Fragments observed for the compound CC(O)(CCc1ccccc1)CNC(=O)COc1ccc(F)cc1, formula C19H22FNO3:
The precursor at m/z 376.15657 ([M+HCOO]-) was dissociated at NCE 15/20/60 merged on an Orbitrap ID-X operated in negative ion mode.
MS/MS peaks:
MZ=44.99769|INT=65.8
MZ=75.00822|INT=100.0
MZ=110.04047|INT=3.9
MZ=111.02448|INT=47.8
MZ=124.05606|INT=4.3 <C7H7FN->
MZ=147.08076|INT=2.3 <C10H11O->
MZ=330.15138|INT=96.7
